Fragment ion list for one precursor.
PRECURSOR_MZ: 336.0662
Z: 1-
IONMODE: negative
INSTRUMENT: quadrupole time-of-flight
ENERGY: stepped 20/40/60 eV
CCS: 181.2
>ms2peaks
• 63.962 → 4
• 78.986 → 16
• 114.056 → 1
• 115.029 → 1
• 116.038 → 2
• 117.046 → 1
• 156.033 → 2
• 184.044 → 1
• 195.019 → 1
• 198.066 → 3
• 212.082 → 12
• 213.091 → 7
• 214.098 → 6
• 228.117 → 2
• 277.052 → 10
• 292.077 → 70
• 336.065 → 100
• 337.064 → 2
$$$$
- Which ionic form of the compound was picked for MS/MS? [M-H]-
- What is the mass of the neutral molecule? 337.0732
- Precursor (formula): C14H14N3O5S-
- What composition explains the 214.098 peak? C12H12N3O-
- Neutral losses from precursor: CO2 (carbon dioxide) to 292.077
- Molecular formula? C14H15N3O5S
- What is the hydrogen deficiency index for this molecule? 9
- Which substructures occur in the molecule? carboxylic acid; amide; sulfone; pyridine; pyrrolidine; imidazole
- Putative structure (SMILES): CS(=O)(=O)c1nc(C(=O)N2CCCC2C(=O)O)c2ccccn12
